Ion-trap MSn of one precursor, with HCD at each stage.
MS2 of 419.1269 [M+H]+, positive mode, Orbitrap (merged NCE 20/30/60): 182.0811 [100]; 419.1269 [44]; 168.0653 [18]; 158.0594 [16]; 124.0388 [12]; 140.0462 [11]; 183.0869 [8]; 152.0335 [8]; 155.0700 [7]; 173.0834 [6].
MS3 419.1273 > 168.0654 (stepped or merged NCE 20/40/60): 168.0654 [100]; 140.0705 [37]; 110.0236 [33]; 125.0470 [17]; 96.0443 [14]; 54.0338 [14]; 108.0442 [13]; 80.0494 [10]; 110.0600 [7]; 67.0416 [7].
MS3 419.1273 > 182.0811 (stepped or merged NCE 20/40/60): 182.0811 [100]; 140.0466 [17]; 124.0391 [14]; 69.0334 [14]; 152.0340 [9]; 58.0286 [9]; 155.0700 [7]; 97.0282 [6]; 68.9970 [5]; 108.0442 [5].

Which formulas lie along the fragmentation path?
C20H23N2O6S+ -(C12H13NO3S)-> C8H10NO3+
C20H23N2O6S+ -(C11H11NO3S)-> C9H12NO3+
{"formula": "C20H22N2O6S", "name": "4-(3,5-DIMETHYL-1,2-OXAZOL-4-YL)-N-(3,4,5-TRIMETHOXYPHENYL)BENZENE-1-SULFONAMIDE", "smiles": "COc1cc(NS(=O)(=O)c2ccc(-c3c(C)noc3C)cc2)cc(OC)c1OC"}
